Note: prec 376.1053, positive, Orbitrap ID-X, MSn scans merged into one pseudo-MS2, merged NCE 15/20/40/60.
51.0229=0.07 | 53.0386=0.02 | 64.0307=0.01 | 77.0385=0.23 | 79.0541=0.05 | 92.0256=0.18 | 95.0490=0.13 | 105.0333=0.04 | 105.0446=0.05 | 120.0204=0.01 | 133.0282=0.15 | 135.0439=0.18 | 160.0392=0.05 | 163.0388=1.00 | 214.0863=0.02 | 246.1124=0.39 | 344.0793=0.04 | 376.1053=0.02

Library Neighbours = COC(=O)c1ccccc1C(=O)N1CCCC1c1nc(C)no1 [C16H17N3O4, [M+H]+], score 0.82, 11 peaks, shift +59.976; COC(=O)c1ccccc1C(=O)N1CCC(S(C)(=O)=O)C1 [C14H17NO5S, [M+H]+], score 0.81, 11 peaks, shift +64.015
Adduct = [M+H]+
Neutral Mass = 375.0986
Formula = C18H18ClN3O4
Fragments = 246.1124 C14H16NO3+, 163.0388 C9H7O3+, 77.0385 C6H5+
Smiles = COC(=O)c1ccccc1C(=O)N1CCCC(Oc2ncc(Cl)cn2)C1
